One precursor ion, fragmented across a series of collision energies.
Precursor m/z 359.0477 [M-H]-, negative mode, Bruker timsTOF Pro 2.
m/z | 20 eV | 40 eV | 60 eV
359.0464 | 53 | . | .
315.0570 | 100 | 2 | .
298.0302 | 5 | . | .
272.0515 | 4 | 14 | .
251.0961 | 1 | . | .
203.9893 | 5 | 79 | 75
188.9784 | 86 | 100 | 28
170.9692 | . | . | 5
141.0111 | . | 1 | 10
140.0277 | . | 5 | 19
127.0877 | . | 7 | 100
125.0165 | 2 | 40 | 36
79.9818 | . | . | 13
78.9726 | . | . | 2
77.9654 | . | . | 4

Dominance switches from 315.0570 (C13H16ClN2O3S-) to 127.0877 (C6H11N2O-) across the collision energy range.
FRAGMENTS: 315.0570 C13H16ClN2O3S-, 272.0515 C12H15ClNO2S-, 203.9893 C7H7ClNO2S-, 188.9784 C7H6ClO2S-, 127.0877 C6H11N2O-, 125.0165 C7H6Cl-, 79.9818 H2NO2S-
FORMULA: C14H17ClN2O5S
SMILES: Cc1c(C(=O)O)cc(Cl)cc1S(=O)(=O)N1CCC(C(N)=O)CC1
